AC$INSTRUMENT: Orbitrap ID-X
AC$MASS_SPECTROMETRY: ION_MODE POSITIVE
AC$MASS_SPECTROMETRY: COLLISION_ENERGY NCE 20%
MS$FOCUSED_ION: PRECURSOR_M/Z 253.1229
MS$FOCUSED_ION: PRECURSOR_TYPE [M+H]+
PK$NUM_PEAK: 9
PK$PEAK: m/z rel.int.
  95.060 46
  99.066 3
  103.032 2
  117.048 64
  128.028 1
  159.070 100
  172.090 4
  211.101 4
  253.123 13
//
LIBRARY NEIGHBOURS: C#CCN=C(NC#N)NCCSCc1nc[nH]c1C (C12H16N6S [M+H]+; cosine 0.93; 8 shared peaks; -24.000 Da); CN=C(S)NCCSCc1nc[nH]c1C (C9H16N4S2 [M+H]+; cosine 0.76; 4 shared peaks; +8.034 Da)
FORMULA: C10H16N6S
RDBE: 6
CLASS: Organoheterocyclic compounds > Azoles > Imidazoles
GROUPS: nitrile, guanidine, thioether, imidazole
NAME: cimetidine
SMILES: CN=C(NC#N)NCCSCc1nc[nH]c1C
